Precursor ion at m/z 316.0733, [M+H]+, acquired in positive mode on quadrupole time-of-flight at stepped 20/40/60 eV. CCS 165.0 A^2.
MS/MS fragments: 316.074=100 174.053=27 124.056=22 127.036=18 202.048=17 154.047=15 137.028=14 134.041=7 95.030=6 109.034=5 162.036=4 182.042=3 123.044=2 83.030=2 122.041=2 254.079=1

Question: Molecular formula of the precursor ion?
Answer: C13H13F3N3OS+
Question: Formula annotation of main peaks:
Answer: 202.048 C9H7F3NO+; 174.053 C8H7F3N+; 162.036 C9H5FNO+; 154.047 C8H6F2N+; 137.028 C7H4FNO+; 124.056 C7H7FN+; 109.034 C3H5F2NO+
Question: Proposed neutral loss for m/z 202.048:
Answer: C4H6N2S
Question: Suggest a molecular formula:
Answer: C13H12F3N3OS
Question: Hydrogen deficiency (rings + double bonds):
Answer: 8
Question: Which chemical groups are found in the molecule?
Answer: amide, benzene ring, aryl fluoride
Question: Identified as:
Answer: N-(2,2-difluoroethyl)-4-ethyl-N-(4-fluorophenyl)-1,2,3-thiadiazole-5-carboxamide
Question: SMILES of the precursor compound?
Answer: CCc1nnsc1C(=O)N(CC(F)F)c1ccc(F)cc1
